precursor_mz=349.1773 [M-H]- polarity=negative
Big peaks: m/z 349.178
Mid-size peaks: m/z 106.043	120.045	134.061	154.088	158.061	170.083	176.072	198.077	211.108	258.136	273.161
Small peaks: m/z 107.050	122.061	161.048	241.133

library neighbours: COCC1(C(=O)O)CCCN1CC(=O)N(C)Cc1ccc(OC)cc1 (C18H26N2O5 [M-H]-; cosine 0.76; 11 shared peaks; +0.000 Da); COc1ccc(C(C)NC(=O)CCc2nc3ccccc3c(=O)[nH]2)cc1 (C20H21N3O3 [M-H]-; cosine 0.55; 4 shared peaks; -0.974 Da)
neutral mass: 350.1842
formula: C18H26N2O5
fragments: 273.161 C16H21N2O2-, 170.083 C8H12NO3-, 134.061 C8H8NO-
rdbe: 7
smiles: COCC1(C(=O)O)CCCN1CC(=O)N(C)Cc1ccccc1OC
instrument: Bruker timsTOF Pro 2
collision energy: 20/40/60 eV combined
ccs: 181.2
